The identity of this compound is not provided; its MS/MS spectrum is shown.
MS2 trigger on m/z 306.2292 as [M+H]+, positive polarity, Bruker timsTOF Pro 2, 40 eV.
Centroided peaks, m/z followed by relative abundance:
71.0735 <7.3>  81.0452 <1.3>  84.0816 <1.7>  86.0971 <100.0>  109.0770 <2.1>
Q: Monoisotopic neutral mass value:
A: 305.2216
Q: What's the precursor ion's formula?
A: C16H28N5O+
Q: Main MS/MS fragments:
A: 86.0971 C5H12N+, 71.0735 C4H9N+
Q: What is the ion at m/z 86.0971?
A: C5H12N+
Q: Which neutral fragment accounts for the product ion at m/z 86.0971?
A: C11H16N4O
Q: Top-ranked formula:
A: C16H27N5O
Q: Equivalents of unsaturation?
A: 6
Q: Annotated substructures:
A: amide; tertiary amine; pyrrolidine; pyrimidine
Q: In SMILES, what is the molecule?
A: CCC(C(=O)N1CCC(N(C)Cc2ncccn2)C1)N(C)C
